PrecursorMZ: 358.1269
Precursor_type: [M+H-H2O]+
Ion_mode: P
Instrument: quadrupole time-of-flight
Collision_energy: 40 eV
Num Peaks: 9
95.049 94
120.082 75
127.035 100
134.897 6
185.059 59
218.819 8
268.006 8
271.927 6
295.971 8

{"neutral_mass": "375.1294", "precursor_ion": "C17H19F3NO4+", "fragments": "127.035 C7H5F2+, 95.049 C6H7O+", "formula": "C17H20F3NO5", "rdbe": "7", "groups": "carboxylic acid, amide, benzene ring, trifluoromethyl", "smiles": "c1(C(F)(F)F)ccccc1OCC(=O)NCC(C(=O)O)C1CCOCC1"}
